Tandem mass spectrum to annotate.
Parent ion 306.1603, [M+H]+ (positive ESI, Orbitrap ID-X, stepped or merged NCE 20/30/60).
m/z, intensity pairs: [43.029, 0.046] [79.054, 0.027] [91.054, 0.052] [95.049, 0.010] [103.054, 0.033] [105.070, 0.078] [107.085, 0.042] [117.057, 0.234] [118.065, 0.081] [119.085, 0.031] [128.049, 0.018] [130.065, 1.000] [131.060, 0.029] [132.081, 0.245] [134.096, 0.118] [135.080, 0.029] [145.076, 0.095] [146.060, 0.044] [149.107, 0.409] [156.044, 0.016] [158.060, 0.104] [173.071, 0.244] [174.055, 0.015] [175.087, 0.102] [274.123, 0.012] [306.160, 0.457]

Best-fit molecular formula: C19H19N3O. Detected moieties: amide, benzene ring, indole. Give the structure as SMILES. Cc1ccc(C=NNC(=O)Cc2c[nH]c3ccccc23)c(C)c1. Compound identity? N'-(2,4-dimethylbenzylidene)-2-(1H-indol-3-yl)acetohydrazide.
